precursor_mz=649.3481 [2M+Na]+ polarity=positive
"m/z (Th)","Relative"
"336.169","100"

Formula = C18H23N3O2
Fragments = 336.169 C18H23N3NaO2+
Instrument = Bruker timsTOF Pro 2
Collision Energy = 40 eV
Ccs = 246.2
